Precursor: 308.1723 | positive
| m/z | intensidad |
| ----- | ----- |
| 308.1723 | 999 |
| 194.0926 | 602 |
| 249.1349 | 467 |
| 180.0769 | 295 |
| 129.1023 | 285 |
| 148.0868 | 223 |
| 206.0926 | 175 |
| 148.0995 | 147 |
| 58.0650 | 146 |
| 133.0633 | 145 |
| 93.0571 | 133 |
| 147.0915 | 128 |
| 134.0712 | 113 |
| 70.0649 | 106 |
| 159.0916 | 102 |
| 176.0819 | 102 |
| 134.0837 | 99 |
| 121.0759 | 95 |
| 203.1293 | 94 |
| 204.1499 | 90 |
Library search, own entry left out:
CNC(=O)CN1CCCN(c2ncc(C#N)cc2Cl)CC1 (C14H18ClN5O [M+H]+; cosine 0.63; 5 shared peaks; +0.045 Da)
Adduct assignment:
[M+H]+
Candidate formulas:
C14H21N5O3 (+1.9 ppm), C12H23F2N5S (+2.6 ppm), C14H29NO2S2 (+3.4 ppm), C12H26N3O4P (-3.5 ppm), C13H26ClN3O3 (-4.1 ppm); 7 CHNOPSFCl formulas within 5 ppm
Formula:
C14H21N5O3
Best-matching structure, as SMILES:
CNC(=O)CN1CCCN(c2nccc(C)c2[N+](=O)[O-])CC1
Which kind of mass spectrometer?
Orbitrap ID-X, MSn scans merged into one pseudo-MS2
CE:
merged NCE 20/30/40/60
